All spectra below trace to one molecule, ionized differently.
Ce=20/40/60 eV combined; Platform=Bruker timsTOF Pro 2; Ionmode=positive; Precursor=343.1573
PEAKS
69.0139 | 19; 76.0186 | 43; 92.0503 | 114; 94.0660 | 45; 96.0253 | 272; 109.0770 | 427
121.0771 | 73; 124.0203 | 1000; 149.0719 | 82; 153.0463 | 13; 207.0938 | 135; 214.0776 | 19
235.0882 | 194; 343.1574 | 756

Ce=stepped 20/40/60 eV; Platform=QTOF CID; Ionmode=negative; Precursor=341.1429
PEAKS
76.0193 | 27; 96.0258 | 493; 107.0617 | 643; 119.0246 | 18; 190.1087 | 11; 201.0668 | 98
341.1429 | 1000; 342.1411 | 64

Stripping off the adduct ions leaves 342.1500 from 343.1573 as [M+H]+; 342.1502 from 341.1429 as [M-H]-.
formula	C18H19FN4O2
fragments	from the [M-H]- precursor, 201.0668 C11H9N2O2-, 107.0617 C6H7N2-, 96.0258 C5H3FN-
smiles	Cc1ccc(NC(=O)C2CCCN(C(=O)c3ccncc3F)C2)nc1
